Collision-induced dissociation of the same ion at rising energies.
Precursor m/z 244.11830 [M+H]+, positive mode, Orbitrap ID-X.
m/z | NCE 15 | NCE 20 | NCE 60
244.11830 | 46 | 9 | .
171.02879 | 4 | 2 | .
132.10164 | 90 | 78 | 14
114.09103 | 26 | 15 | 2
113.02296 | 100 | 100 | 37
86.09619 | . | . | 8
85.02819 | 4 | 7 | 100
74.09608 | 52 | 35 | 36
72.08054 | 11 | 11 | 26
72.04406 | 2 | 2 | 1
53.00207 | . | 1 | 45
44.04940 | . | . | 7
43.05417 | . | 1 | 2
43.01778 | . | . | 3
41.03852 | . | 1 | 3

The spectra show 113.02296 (C5H5O3+) as the strongest signal at low energy, with 85.02819 (C4H5O2+) taking its place at high energy.
FORMULA	C11H17NO5
SMILES	CCN(CC)C(=O)COC(=O)C=CC(=O)OC
NAME	Tepilamide
